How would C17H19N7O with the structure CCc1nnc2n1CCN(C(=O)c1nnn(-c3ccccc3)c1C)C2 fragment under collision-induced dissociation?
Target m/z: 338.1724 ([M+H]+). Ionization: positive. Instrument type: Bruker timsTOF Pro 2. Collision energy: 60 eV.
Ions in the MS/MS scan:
185.0714:6 160.0765:22 158.0608:50 157.0762:6 151.0986:37 144.0819:24 143.0732:8 130.0656:100 128.0498:13 124.0874:42 123.0665:5 118.0655:72 117.0582:22 115.0551:6 110.0723:10 109.0639:7 104.0496:5 103.0545:47 98.0717:16 77.0389:90
